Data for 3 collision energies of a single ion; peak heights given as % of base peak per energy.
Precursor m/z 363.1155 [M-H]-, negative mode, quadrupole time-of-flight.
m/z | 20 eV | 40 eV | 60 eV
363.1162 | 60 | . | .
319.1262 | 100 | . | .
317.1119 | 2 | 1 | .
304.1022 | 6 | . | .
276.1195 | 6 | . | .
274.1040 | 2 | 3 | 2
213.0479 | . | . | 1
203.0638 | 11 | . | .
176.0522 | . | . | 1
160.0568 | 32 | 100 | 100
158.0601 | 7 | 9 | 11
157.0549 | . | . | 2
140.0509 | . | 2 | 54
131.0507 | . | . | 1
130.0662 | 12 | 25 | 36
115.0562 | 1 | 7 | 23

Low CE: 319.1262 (C20H16FN2O-) most intense. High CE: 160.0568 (C10H7FN-) most intense.
- MS2 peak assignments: 319.1262 C20H16FN2O-, 203.0638 C11H8FN2O-, 160.0568 C10H7FN-, 158.0601 C10H8NO-, 140.0509 C10H6N-, 130.0662 C9H8N-
- Empirical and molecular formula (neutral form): C21H17FN2O3
- Chemical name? 2-(7-fluoro-2-methylquinoline-4-amido)-2,3-dihydro-1H-indene-2-carboxylic acid
- Report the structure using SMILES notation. Cc1cc(C(=O)NC2(C(=O)O)Cc3ccccc3C2)c2ccc(F)cc2n1
